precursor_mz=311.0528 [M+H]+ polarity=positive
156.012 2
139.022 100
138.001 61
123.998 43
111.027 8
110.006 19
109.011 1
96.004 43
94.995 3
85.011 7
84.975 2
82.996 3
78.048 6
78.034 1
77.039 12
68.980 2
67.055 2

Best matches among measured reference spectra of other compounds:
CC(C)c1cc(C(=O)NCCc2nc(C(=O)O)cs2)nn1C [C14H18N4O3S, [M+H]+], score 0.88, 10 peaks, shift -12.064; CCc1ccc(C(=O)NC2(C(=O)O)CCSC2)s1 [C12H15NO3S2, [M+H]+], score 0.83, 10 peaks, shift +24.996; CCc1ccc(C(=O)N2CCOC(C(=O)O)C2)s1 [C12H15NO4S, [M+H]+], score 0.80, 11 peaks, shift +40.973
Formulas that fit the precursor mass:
C13H14N2O3S2 (+3.0 ppm), C10H10ClF3N4O2 (+3.5 ppm), C11H11FN6S2 (-5.0 ppm); 85 CHNOPSFCl formulas within 10 ppm
What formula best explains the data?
C13H14N2O3S2
Please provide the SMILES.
CCc1ccc(C(=O)NCCc2nc(C(=O)O)cs2)s1
Instrument:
Bruker timsTOF Pro 2
Collision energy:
60 eV
Collision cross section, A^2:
170.3
